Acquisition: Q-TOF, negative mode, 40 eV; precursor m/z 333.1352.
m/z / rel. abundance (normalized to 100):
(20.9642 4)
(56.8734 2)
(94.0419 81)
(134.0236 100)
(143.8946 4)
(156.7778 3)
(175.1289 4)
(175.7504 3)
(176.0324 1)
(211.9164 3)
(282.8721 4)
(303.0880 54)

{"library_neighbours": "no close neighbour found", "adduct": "[M-H]-", "formula": "C19H18N4O2", "fragments": "303.0880 C17H11N4O2-; 134.0236 C7H4NO2-; 94.0419 C4H4N3-", "rdbe": "13", "groups": "amide, aniline nitrogen, benzene ring", "smiles": "N(c1cccc(C(=O)Nc2cccc(OCC)c2)c1)c1cnccn1"}
